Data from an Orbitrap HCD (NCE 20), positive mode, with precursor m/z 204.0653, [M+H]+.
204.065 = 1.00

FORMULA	C11H9NO3
